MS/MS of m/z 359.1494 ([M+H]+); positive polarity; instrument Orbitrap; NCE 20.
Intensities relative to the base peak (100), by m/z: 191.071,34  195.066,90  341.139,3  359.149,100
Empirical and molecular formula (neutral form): C20H22O6. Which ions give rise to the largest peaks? 341.139 C20H21O5+, 195.066 C10H11O4+, 191.071 C11H11O3+. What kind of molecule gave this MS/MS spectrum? Phenylpropanoids and polyketides > Linear 1,3-diarylpropanoids. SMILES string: COc1cc(OC)c(C(=O)C=Cc2ccc(OC)c(OC)c2)c(OC)c1. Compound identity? 3,4,2',4',6'-PENTAMETHOXYCHALCONE.
